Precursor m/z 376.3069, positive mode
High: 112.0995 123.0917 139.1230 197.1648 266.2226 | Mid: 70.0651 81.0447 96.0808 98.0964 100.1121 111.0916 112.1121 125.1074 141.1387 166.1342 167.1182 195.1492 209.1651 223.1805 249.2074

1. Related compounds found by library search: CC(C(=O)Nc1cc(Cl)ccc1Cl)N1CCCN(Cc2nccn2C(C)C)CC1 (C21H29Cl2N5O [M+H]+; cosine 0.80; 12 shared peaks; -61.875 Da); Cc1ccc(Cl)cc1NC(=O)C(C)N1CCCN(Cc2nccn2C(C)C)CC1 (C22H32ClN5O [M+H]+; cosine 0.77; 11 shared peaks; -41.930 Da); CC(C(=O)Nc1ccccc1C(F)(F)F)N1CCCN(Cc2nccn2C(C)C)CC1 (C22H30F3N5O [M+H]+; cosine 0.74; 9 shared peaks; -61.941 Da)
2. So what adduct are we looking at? [M+H]+
3. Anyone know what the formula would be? C21H37N5O
4. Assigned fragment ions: 266.2226 C15H28N3O+; 197.1648 C11H21N2O+; 139.1230 C8H15N2+; 123.0917 C7H11N2+; 112.0995 C6H12N2+
5. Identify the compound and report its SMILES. CC(C(=O)N1CCCCCC1)N1CCCN(Cc2nccn2C(C)C)CC1
6. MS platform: Orbitrap ID-X
7. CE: NCE 45%
